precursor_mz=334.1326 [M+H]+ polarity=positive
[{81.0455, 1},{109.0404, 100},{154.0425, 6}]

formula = C17H20ClN3O2
precursor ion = C17H21ClN3O2+
fragments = 154.0425 C8H9ClN+; 109.0404 C5H5N2O+
smiles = Cc1[nH]cnc1C(=O)N1CC(c2cccc(Cl)c2)OCC1(C)C
instrument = Bruker timsTOF Pro 2
collision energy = 40 eV
ccs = 175.7
